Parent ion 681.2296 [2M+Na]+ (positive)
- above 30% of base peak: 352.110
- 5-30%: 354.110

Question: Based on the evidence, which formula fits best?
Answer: C17H19N3O2S
Question: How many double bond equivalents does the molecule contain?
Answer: 10
Question: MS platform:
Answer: Bruker timsTOF Pro 2
Question: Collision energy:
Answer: 40 eV
Question: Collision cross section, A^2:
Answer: 248.0
